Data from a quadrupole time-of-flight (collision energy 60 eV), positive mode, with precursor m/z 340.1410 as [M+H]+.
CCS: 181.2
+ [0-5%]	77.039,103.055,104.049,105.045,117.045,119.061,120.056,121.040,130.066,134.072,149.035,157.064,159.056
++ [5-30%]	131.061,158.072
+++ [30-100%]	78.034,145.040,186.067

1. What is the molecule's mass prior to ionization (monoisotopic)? 339.1331
2. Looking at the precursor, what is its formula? C17H18N5O3+
3. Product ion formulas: 186.067 C10H8N3O+; 158.072 C9H8N3+; 145.040 C8H5N2O+; 105.045 C6H5N2+; 78.034 C5H4N+
4. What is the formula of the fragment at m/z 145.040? C8H5N2O+
5. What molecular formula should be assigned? C17H17N5O3
6. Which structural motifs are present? ester, amide, methoxy, pyridine, pyrazole
7. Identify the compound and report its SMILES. COC(=O)c1[nH]c(C)cc1NC(=O)c1cnn(-c2ccccn2)c1C
